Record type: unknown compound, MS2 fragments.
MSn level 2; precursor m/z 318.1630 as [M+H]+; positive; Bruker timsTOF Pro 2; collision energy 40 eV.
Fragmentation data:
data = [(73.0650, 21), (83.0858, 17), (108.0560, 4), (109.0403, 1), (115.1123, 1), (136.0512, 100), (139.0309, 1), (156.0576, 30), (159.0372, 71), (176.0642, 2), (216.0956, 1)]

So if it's [M+H]+, the molecule itself is 318.1630 - 1.0073 = 317.1557 Da.
formula_candidates=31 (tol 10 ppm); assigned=C14H21F2N3O3; error=+2.0 ppm; rdbe=5
Interpretation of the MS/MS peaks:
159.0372 C6H5F2N2O+, loss of C8H17NO2
108.0560 C5H6N3+, loss of C9H16F2O3
83.0858 C6H11+, loss of C8H11F2N3O3
73.0650 C4H9O+, loss of C10H13F2N3O2
Explained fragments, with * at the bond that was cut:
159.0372 *C(=O)c1cnn(C)c1C(F)F
83.0858 *C(C)(C)C(*)(C)C
73.0650 *C(=O)C(*)(C)C
These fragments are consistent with methyl 3-{[5-(difluoromethyl)-1-methyl-1H-pyrazol-4-yl]formamido}-2,2,3-trimethylbutanoate, C14H21F2N3O3 (COC(=O)C(C)(C)C(C)(C)NC(=O)c1cnn(C)c1C(F)F).
